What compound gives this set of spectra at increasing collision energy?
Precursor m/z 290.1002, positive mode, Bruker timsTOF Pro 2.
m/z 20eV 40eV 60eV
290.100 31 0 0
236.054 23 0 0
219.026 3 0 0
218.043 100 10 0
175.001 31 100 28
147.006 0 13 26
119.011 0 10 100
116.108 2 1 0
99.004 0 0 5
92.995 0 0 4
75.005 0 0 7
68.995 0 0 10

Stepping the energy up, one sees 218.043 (C9H7F3NO2+) lose its lead to 119.011 (C5H2F3+).
Which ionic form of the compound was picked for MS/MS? [M+H]+. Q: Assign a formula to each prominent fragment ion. 236.054 C9H9F3NO3+; 218.043 C9H7F3NO2+; 175.001 C7H2F3O2+; 147.006 C6H2F3O+; 119.011 C5H2F3+. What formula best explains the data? C13H14F3NO3. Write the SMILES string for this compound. CC1CCOCCN1C(=O)c1cc(F)c(F)c(O)c1F.
